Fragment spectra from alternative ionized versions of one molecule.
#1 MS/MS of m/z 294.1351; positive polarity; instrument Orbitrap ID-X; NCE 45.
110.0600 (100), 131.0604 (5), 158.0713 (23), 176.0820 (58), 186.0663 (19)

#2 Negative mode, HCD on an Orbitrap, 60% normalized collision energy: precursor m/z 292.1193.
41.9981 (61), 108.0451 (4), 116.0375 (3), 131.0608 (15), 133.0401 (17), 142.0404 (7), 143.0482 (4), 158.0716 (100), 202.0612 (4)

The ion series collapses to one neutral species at 293.1278 from 294.1351 as [M+H]+; 293.1266 from 292.1193 as [M-H]-.
- Formula: C16H15N5O
- Assign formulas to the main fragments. from the [M+H]+ precursor, 186.0663 C10H8N3O+, 158.0713 C9H8N3+
- Output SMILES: Cc1cc(NC(=O)c2cncc(-c3cnn(C)c3)c2)ccn1
